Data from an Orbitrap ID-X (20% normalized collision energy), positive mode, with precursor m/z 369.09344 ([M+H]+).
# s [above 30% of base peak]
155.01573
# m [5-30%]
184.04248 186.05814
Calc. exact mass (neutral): 368.0864
Which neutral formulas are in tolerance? C12H16F3N4O4P (+0.1 ppm), C16H20N2O4S2 (-0.8 ppm), C9H17F4N4O5P (-3.0 ppm); 73 CHNOPSFCl formulas within 5 ppm
Suggest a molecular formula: C16H20N2O4S2
Determine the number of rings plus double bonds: 8
Translate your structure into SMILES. Cc1sc(C(=O)O)cc1CN(C)C(C)c1ccc(S(N)(=O)=O)cc1
